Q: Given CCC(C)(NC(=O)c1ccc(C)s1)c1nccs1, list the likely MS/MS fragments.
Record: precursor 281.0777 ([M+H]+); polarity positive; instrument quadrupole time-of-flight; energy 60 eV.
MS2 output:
Peak m/z         rel. int. (%)    assignment
97.0112          28               C5H5S+
98.0068          100              C4H4NS+
99.0146          83               C4H5NS+
112.0225         26               C5H6NS+
124.0224         50               C6H6NS+
125.0065         93               C6H5OS+
125.0301         67               C6H7NS+
140.0536         39               C7H10NS+
